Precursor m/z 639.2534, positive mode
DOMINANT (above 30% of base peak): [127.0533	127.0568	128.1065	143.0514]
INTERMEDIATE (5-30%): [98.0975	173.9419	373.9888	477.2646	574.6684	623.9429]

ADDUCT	[2M+H]+
FORMULA	C17H21NO3S
GROUPS	methoxy, sulfonamide, benzene ring, piperidine
SMILES	COCC1CCCN(S(=O)(=O)c2cccc3ccccc23)C1
INSTRUMENT	Bruker timsTOF Pro 2
COLLISION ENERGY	60 eV
CCS	233.2
